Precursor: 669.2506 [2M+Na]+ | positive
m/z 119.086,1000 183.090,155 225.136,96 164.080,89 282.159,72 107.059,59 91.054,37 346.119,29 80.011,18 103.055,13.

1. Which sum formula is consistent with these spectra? C15H21N3O3S
2. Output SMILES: CCCn1c(CO)nnc1S(=O)(=O)Cc1c(C)cccc1C
3. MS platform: Bruker timsTOF Pro 2
4. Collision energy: 60 eV
5. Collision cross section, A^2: 245.1
